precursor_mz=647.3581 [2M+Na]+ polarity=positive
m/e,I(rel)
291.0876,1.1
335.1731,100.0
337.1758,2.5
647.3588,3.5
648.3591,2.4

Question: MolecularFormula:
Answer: C19H24N2O2
Question: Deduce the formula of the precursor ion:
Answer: C38H48N4NaO4+
Question: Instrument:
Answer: Bruker timsTOF Pro 2
Question: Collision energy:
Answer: stepped 20/40/60 eV
Question: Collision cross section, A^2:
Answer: 263.5
